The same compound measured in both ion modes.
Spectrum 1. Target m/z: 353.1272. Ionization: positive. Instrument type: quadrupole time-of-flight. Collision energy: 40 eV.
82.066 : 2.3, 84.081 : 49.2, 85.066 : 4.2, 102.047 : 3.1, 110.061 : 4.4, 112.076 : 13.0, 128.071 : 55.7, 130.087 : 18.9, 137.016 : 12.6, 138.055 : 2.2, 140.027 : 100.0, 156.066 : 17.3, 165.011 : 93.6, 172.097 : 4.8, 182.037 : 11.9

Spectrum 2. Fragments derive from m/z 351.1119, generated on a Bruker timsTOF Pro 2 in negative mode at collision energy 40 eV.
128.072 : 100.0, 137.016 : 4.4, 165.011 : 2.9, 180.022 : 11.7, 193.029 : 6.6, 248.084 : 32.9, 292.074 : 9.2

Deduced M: 352.1199 from 353.1272 as [M+H]+, 352.1192 from 351.1119 as [M-H]-.
What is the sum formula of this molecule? C17H21ClN2O4. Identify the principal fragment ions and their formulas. from the [M-H]- precursor, 292.074 C15H15ClNO3-, 248.084 C14H15ClNO-, 180.022 C9H7ClNO-, 137.016 C8H6Cl-, 128.072 C6H10NO2-. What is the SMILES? CC1(C(=O)O)CCN(C(=O)CC(NC(C)=O)c2ccc(Cl)cc2)C1.
